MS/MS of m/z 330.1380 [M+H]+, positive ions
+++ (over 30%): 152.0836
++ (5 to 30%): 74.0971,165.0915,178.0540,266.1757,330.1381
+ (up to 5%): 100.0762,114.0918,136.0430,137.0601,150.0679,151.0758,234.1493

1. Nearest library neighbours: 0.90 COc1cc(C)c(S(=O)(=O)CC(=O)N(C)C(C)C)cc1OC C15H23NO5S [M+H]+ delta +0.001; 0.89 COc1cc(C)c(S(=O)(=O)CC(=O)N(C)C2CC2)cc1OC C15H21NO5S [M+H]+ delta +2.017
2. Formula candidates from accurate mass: C17H25Cl2NO (-1.8 ppm), C13H17F2N5O3 (+2.4 ppm), C15H23NO5S (+3.1 ppm), C11H14F3N9 (-5.2 ppm), C12H19N5O6 (-8.5 ppm); 44 CHNOPSFCl formulas within 10 ppm
3. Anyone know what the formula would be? C15H23NO5S
4. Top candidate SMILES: CCN(CC)C(=O)CS(=O)(=O)c1cc(OC)c(OC)cc1C
5. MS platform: Bruker timsTOF Pro 2
6. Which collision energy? 20 eV
7. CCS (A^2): 174.9
